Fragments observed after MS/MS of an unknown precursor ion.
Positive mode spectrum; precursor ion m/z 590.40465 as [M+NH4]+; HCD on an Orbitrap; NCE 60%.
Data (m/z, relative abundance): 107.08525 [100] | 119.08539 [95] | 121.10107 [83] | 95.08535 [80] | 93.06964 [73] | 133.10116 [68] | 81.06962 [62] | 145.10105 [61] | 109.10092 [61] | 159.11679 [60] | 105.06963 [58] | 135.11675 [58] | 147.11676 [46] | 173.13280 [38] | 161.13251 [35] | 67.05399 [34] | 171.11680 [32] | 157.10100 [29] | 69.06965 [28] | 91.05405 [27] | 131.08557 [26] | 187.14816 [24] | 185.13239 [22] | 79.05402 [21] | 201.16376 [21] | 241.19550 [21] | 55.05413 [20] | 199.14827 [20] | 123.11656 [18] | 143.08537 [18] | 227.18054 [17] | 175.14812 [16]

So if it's [M+NH4]+, the molecule itself is 590.40465 - 18.0338 = 572.3708 Da.
Formula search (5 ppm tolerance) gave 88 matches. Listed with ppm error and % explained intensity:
C28H45FN10O2 -0.5 ppm, 100%
C34H52O7 -0.8 ppm, 99%
C30H48F4N4O2 -0.9 ppm, 100%
C33H47F3N4O +1.1 ppm, 100%
C35H53FO3S +1.5 ppm, 100%
Rather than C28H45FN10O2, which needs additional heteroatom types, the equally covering C34H52O7 is selected (-0.8 ppm, RDBE 9).
My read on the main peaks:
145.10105 C11H13+, loss of C23H43NO7
133.10116 C10H13+, loss of C24H43NO7
121.10107 C9H13+, loss of C25H43NO7
119.08539 C9H11+, loss of C25H45NO7
109.10092 C8H13+, loss of C26H43NO7
107.08525 C8H11+, loss of C26H45NO7
95.08535 C7H11+, loss of C27H45NO7
93.06964 C7H9+, loss of C27H47NO7
81.06962 C6H9+, loss of C28H47NO7
Conclusion: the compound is C=C(CCC(C)C1CCC2(C)C3=C(CC(O)C12C)C1(C)CCC(OC(=O)CC(=O)O)C(C)(C)C1CC3)C(C)C(=O)O, formula C34H52O7.
Biosynthetic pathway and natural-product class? Terpenoids / Triterpenoids
